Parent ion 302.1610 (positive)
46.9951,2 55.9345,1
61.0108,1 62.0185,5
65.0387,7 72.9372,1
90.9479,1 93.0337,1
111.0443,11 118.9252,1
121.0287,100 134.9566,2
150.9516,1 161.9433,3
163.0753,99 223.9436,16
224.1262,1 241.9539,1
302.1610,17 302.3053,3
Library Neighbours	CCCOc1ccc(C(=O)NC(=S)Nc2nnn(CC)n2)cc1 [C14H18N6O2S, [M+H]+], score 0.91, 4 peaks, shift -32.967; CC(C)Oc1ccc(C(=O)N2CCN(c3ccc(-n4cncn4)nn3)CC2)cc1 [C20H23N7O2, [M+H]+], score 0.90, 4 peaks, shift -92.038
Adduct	[M+H]+
Candidate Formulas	C15H19N5O2 (-0.5 ppm), C15H27NOS2 (+1.1 ppm), C10H20ClN9 (+2.3 ppm), C10H22F3N5S (-3.6 ppm); 12 CHNOPSFCl formulas within 5 ppm
Formula	C15H19N5O2
Precursor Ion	C15H20N5O2+
Smiles	CC(C)Oc1ccc(C(=O)N2CCC(c3nn[nH]n3)C2)cc1
Instrument	Orbitrap ID-X
Collision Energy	merged NCE 15/20/60
